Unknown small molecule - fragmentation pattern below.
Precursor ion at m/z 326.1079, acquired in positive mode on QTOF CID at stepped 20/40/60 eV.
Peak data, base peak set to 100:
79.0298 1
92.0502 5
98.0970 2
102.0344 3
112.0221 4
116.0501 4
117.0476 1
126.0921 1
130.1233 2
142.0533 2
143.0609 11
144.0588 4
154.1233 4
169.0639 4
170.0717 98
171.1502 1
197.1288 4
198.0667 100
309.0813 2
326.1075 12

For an [M+H]+ ion, the uncharged species has mass 326.1079 - 1.0073 = 325.1006 Da.
Taking C16H15N5OS from the 57 candidates at 10 ppm (+2.7 ppm error, RDBE 12).
Product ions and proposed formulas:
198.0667 C11H8N3O+, loss of C5H8N2S
170.0717 C10H8N3+, loss of C6H8N2OS
116.0501 C8H6N+, loss of C8H10N4OS
112.0221 C5H6NS+, loss of C11H10N4O
102.0344 C7H4N+, loss of C9H12N4OS
92.0502 C6H6N+, loss of C10H10N4OS
Each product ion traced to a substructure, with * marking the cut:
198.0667 *C(=O)c1cccc(Nc2ncccn2)c1
170.0717 *c1cccc(Nc2ncccn2)c1
112.0221 *Cc1nc(C)cs1
92.0502 *Nc1cccc(*)c1
Spectrum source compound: Cc1csc(CNC(=O)c2cccc(Nc3ncccn3)c2)n1, C16H15N5OS.
